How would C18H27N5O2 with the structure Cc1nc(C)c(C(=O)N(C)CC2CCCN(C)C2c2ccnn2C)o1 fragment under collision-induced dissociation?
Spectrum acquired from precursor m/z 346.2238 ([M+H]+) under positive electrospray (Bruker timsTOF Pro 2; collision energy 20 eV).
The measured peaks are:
strong, above 30% of base peak at m/z 167.082 [C8H11N2O2+]; 192.150 [C11H18N3+]; 315.182 [C17H23N4O2+]; 346.224 [C18H28N5O2+].
medium, 5-30% at m/z 110.097 [C7H12N+]; 124.040 [C6H6NO2+]; 135.092 [C8H11N2+]; 161.108 [C10H13N2+]; 328.213 [C18H26N5O+].
weak, below 5% at m/z 96.081 [C6H10N+]; 149.107 [C9H13N2+]; 218.130 [C12H16N3O+]; 250.155 [C13H20N3O2+]; 264.171 [C14H22N3O2+]; 287.187 [C16H23N4O+]; 303.183 [C16H23N4O2+].
